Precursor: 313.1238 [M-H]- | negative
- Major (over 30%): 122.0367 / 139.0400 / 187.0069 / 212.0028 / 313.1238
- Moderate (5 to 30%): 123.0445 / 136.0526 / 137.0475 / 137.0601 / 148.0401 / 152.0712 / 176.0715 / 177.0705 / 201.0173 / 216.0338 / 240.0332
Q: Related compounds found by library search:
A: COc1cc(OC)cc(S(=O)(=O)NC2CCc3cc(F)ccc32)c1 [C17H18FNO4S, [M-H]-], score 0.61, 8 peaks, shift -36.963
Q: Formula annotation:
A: C14H22N2O4S
Q: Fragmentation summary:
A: 216.0338 C8H10NO4S-, 212.0028 C8H6NO4S-, 187.0069 C7H7O4S-, 177.0705 C6H13N2O2S-, 137.0601 C8H9O2-, 136.0526 C8H8O2-, 123.0445 C7H7O2-, 122.0367 C7H6O2-
Q: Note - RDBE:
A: 5
Q: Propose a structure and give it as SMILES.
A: COc1cc(OC)cc(S(=O)(=O)NC2CCCNC2C)c1
Q: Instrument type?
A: Bruker timsTOF Pro 2
Q: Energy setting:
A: 40 eV
Q: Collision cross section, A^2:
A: 174.4
